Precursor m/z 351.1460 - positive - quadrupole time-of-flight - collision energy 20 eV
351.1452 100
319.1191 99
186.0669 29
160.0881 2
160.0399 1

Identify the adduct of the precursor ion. [M+H]+. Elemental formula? C19H18N4O3. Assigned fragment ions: 319.1191 C18H15N4O2+, 186.0669 C10H8N3O+. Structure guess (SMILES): COC(=O)c1cccc(NC(=O)c2cnn(-c3ccccn3)c2C)c1C.
